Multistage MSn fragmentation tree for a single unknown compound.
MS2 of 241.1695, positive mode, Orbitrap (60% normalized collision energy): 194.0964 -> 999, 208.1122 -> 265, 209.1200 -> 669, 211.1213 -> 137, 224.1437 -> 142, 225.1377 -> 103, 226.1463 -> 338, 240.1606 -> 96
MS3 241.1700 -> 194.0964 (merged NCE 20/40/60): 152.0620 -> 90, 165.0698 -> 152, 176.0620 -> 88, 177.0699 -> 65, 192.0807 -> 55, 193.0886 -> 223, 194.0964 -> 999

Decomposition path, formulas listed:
C16H21N2+ -(C2H9N)-> C14H12N+
adduct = [M+H]+
formula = C16H20N2
class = Benzene and substituted derivatives / Biphenyls and derivatives
smiles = Cc1cc(-c2cc(C)c(N)c(C)c2)cc(C)c1N
name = 3,3',5,5'-Tetramethylbenzidine
